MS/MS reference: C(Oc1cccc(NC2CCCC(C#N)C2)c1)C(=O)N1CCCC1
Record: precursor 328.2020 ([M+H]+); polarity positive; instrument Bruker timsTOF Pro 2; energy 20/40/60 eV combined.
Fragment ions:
84.0811,35
122.0605,18
148.0764,18
221.1291,21
229.1343,14
257.1290,16
328.2029,100
Collision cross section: 177.4
